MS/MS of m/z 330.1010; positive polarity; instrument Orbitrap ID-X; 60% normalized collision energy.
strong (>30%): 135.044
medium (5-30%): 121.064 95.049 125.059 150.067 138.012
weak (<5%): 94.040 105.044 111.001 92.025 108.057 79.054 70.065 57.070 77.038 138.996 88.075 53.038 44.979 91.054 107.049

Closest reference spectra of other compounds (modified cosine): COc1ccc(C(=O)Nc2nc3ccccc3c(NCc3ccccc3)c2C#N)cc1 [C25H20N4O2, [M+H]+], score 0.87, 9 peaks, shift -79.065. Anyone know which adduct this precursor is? [M+H]+. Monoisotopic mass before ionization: 329.0946. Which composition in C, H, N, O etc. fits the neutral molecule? C15H15N5O2S. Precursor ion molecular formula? C15H16N5O2S+. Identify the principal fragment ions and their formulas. 150.067 C9H10O2+; 135.044 C8H7O2+; 121.064 C8H9O+; 95.049 C6H7O+. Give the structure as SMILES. CCn1nnc2c(SCC(=O)c3ccc(OC)cc3)ncnc21.
